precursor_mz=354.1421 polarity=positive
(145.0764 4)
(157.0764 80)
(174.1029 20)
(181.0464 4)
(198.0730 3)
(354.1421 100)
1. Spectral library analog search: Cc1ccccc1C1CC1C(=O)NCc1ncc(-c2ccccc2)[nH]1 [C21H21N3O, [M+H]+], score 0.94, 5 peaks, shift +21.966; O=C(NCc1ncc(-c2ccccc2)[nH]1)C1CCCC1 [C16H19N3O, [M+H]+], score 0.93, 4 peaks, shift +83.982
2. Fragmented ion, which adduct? [M+H]+
3. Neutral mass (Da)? 353.1340
4. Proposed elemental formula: C20H17F2N3O
5. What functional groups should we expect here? amide, benzene ring, imidazole, aryl fluoride
6. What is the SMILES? O=C(NCc1ncc(-c2ccccc2)[nH]1)C1CC1c1ccc(F)c(F)c1
7. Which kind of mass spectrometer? Bruker timsTOF Pro 2
8. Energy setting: 20 eV
9. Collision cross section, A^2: 193.4
